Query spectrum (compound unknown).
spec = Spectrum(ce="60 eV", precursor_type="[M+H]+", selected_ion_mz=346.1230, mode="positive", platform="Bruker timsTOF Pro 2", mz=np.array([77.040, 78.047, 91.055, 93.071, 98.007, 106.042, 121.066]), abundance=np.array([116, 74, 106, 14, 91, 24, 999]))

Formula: C17H19N3O3S
Smiles: COc1ccc(CN2CC(C(=O)NCc3nccs3)CC2=O)cc1
